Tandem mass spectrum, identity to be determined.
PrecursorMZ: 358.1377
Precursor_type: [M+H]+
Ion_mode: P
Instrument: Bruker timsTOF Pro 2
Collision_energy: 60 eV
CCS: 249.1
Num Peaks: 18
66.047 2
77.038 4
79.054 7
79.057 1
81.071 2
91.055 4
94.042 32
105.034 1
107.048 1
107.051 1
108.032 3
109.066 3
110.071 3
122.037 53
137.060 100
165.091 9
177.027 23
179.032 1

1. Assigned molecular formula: C16H18F3N3O3
2. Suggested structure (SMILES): CCOc1cc(CNC(=O)c2cnn(CC(F)(F)F)c2)ccc1OC
3. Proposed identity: N-[(3-ethoxy-4-methoxyphenyl)methyl]-1-(2,2,2-trifluoroethyl)-1H-pyrazole-4-carboxamide
